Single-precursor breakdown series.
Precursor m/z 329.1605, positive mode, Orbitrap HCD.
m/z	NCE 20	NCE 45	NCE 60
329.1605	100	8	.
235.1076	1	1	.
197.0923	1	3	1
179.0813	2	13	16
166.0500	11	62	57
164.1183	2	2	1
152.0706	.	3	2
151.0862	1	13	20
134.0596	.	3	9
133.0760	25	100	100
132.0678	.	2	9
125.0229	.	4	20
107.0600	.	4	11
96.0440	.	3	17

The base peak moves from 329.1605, C17H21N4O3+, at the lowest energy to 133.0760, C8H9N2+, at the highest.
Q: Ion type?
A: [M+H]+
Q: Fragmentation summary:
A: 179.0813 C9H11N2O2+, 166.0500 C8H8NO3+, 151.0862 C8H11N2O+, 133.0760 C8H9N2+, 107.0600 C6H7N2+, 96.0440 C5H6NO+
Q: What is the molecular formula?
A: C17H20N4O3
Q: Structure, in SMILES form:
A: COc1cc(=O)n(C)cc1C(=O)N(C)C1CN(c2ccccn2)C1
